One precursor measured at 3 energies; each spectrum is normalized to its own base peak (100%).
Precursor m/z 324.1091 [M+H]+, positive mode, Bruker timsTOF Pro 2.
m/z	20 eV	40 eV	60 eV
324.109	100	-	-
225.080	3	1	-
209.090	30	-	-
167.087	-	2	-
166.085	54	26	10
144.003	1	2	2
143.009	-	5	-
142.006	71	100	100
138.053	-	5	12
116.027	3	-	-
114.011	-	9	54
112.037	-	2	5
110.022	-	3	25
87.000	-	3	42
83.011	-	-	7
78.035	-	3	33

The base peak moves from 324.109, C13H18ClF3N3O+, at the lowest energy to 142.006, C6H5ClNO+, at the highest.
{"formula": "C13H17ClF3N3O", "smiles": "Cn1cc(Cl)cc1C(=O)NC1CCCN(CC(F)(F)F)C1"}
